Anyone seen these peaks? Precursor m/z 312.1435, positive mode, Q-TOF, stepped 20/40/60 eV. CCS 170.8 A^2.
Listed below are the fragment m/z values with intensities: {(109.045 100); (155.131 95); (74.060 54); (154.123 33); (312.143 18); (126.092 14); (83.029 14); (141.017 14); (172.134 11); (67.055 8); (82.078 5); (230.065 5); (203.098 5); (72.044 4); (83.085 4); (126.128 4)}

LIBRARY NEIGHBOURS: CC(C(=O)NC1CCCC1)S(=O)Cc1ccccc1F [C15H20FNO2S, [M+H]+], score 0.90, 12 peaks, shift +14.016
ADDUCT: [M+H]+
FORMULA: C16H22FNO2S
PRECURSOR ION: C16H23FNO2S+
FRAGMENTS: 155.131 C9H17NO+, 154.123 C9H16NO+, 141.017 C7H6FS+, 126.092 C7H12NO+, 109.045 C7H6F+, 82.078 C6H10+, 74.060 C3H8NO+, 67.055 C5H7+
GROUPS: amide; benzene ring; aryl fluoride
SMILES: CC(C(=O)NC1CCCCC1)S(=O)Cc1cccc(F)c1
